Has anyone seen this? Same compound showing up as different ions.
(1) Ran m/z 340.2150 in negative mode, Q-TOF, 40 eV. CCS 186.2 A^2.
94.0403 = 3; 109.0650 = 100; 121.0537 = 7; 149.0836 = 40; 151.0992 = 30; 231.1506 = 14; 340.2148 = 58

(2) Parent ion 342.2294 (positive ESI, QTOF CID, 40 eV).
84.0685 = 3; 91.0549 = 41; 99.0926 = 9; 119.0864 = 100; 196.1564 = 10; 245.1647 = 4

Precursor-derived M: 341.2223 from 340.2150 as [M-H]-; 341.2221 from 342.2294 as [M+H]+.
1. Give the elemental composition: C19H27N5O
2. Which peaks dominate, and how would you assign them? from the [M-H]- precursor, 231.1506 C14H19N2O-, 151.0992 C7H11N4-, 149.0836 C7H9N4-, 121.0537 C5H5N4-, 109.0650 C7H9O-
3. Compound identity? 1-{4-[(5-ethyl-1H-1,2,4-triazol-3-yl)methyl]piperazin-1-yl}-2-methyl-2-phenylpropan-1-one
4. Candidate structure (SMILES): CCc1nc(CN2CCN(C(=O)C(C)(C)c3ccccc3)CC2)n[nH]1
